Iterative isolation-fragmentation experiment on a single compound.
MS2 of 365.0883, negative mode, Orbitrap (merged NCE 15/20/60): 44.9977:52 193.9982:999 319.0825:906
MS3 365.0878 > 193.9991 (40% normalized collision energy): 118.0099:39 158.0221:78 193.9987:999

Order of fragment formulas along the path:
C15H17ClF3N2O3- -(C8H13NO3)-> C7H4ClF3N-
1. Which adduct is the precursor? [M+HCOO]-
2. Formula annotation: C14H16ClF3N2O
3. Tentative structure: FC(F)(F)c1cc(NC(=O)NC2CCCCC2)ccc1Cl
